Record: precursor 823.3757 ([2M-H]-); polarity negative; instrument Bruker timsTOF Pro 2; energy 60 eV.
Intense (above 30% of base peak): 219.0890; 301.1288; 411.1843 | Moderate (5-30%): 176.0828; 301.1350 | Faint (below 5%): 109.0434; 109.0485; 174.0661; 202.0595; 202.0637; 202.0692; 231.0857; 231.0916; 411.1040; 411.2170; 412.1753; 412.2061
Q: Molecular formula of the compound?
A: C22H25FN4O3
Q: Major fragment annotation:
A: 411.1843 C22H24FN4O3-; 219.0890 C10H11N4O2-; 176.0828 C9H10N3O-
Q: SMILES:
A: c12cc(=O)[nH]n1c(C)c(CC(=O)N1CCC(O)(Cc3ccc(F)cc3)CC1)c(C)n2
